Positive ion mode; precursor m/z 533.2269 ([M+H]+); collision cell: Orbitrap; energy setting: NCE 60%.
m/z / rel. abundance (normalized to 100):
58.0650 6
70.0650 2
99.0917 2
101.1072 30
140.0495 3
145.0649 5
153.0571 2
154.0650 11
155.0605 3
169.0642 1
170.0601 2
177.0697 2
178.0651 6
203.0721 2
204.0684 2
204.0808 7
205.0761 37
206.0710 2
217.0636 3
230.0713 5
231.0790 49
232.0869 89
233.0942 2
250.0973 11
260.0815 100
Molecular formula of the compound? C29H27F3N6O
Based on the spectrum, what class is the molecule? Benzenoids > Benzene and substituted derivatives > Anilides
Which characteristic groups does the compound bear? amide, tertiary amine, benzene ring, piperazine, imidazole, trifluoromethyl, alkyne
Record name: Ponatinib
Structural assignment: c1cc(C(=O)Nc2ccc(CN3CCN(C)CC3)c(C(F)(F)F)c2)cc(C#Cc2cnc3cccnn23)c1C
